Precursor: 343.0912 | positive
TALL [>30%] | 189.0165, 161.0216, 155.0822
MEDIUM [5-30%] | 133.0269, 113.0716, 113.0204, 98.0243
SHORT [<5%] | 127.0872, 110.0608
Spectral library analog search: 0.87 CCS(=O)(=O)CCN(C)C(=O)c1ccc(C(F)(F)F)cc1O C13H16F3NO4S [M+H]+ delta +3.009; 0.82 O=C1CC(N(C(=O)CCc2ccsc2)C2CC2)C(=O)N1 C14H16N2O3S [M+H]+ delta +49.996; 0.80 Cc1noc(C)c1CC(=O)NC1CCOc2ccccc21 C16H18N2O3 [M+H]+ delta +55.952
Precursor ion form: [M+H]+
Which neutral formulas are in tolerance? C10H19FN4O4S2 (+2.2 ppm), C13H16ClFN6S (+2.8 ppm), C15H13F3N2O4 (+3.5 ppm), C8H16F2N8OS2 (-5.1 ppm), C12H20ClFN2O4S (+6.7 ppm); 102 CHNOPSFCl formulas within 10 ppm
Molecular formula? C15H13F3N2O4
Annotated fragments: 189.0165 C8H4F3O2+; 161.0216 C7H4F3O+; 133.0269 C6H4F3+; 127.0872 C6H11N2O+; 113.0716 C5H9N2O+
Identity: N-cyclopropyl-N-(2,5-dioxopyrrolidin-3-yl)-2-hydroxy-4-(trifluoromethyl)benzamide
Give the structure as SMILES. O=C1CC(N(C(=O)c2ccc(C(F)(F)F)cc2O)C2CC2)C(=O)N1
MS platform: Bruker timsTOF Pro 2
Energy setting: stepped 20/40/60 eV
CCS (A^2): 236.6
